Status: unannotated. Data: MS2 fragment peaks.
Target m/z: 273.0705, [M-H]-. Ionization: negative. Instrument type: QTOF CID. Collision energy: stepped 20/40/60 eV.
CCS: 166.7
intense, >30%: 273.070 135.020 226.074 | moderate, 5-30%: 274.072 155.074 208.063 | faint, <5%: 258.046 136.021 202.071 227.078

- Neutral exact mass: 274.0776
- Elemental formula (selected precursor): C14H13N2O2S-
- Assign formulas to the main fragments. 226.074 C13H10N2O2-, 208.063 C13H8N2O-, 135.020 C6H3N2O2-
- Can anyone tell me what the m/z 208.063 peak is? C13H8N2O-
- Neutral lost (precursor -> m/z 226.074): CH3S
- Molecular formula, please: C14H14N2O2S
- From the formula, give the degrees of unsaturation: 9
- Identify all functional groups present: amide; thioether; benzene ring; pyridine
- Elucidated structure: CSCc1cccc(C(=O)Nc2ncccc2O)c1
- Which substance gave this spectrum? N-(3-hydroxypyridin-2-yl)-3-[(methylsulfanyl)methyl]benzamide
